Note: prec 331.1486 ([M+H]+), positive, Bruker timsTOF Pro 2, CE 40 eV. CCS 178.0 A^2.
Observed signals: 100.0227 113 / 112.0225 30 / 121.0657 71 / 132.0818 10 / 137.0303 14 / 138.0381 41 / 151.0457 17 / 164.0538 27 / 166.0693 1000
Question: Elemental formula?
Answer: C18H22N2O2S
Question: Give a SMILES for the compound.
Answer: COc1ccc(CC(=O)NC2(c3nc(C)cs3)CCCC2)cc1
